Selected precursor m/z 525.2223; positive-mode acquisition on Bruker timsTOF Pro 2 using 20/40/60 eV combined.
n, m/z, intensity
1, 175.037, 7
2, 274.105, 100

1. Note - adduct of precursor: [2M+Na]+
2. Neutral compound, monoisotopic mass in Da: 251.1158
3. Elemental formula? C13H17NO4
4. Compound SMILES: COc1ccccc1C(=O)NC(C(=O)O)C(C)C
5. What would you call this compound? 2-[(2-methoxyphenyl)formamido]-3-methylbutanoic acid
